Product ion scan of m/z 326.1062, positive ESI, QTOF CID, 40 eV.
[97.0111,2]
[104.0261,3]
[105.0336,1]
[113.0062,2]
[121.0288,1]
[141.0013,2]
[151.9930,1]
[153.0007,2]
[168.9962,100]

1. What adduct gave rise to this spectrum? [M+H]+
2. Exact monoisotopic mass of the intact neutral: 325.0984
3. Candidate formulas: C15H19NO5S (+1.6 ppm), C21H12FN3 (-8.0 ppm), C8H19F4N5S2 (-8.8 ppm); 58 CHNOPSFCl formulas within 10 ppm
4. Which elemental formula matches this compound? C15H19NO5S
5. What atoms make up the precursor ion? C15H20NO5S+
6. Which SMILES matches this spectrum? CC(C)S(=O)(=O)c1ccccc1C(=O)N1CCC(C(=O)O)C1
